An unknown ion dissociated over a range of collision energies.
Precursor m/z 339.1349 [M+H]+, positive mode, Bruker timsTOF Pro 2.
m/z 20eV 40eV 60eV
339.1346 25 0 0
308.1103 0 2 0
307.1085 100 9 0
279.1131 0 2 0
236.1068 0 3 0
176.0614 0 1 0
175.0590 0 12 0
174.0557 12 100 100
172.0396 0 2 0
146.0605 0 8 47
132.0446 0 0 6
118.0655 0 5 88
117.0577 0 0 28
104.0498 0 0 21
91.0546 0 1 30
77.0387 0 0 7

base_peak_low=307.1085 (C18H15N2O3+); base_peak_high=174.0557 (C10H8NO2+)
{"fragments": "307.1085 C18H15N2O3+; 174.0557 C10H8NO2+; 146.0605 C9H8NO+; 118.0655 C8H8N+; 117.0577 C8H7N+; 104.0498 C7H6N+; 91.0546 C7H7+", "formula": "C19H18N2O4", "smiles": "c1cc(C(=O)Nc2cc(C(=O)OC)ccc2C)cc2c1NC(=O)CC2"}
